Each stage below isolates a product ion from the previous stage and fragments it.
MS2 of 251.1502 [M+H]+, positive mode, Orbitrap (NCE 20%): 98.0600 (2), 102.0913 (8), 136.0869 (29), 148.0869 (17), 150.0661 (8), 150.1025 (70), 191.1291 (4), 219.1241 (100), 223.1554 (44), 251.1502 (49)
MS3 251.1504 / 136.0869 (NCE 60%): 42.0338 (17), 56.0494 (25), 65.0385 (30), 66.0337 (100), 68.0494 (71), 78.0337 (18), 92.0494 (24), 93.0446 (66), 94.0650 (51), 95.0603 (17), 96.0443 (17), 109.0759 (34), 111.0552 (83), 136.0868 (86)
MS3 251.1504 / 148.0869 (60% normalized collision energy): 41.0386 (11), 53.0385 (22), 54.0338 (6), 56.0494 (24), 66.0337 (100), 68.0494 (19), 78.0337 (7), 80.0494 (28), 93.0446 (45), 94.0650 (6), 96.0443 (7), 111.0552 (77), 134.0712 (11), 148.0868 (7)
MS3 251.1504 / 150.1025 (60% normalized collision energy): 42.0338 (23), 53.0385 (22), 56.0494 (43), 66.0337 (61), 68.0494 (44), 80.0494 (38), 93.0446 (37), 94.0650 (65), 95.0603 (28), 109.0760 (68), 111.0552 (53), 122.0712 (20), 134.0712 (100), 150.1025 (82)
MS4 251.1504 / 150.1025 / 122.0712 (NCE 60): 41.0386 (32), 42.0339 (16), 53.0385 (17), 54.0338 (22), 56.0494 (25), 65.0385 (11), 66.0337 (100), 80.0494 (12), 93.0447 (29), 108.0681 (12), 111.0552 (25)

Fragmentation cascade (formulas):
C12H19N4O2+, minus C5H9NO2 gives C7H10N3+
C12H19N4O2+, minus C4H9NO2 gives C8H10N3+
C12H19N4O2+, minus C4H7NO2 gives C8H12N3+, minus C2H4 gives C6H8N3+
{"formula": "C12H18N4O2", "smiles": "COCCN1CCN(c2nccc(C)n2)CC1=O"}
